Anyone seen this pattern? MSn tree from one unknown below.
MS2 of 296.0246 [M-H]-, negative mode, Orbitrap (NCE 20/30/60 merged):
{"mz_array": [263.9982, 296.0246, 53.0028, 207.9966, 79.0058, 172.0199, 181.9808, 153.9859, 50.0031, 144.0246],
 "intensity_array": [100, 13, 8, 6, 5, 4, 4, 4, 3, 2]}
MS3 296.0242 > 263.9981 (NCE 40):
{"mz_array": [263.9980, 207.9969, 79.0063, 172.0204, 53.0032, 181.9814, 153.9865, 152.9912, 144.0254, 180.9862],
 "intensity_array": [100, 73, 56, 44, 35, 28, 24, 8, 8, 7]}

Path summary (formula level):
C12H8ClFN3O3- -(CH4O)-> C11H4ClFN3O2-
FORMULA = C12H9ClFN3O3
SMILES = n1cc(NC(=O)c2ccc(F)c(Cl)c2)c(C(=O)OC)[nH]1
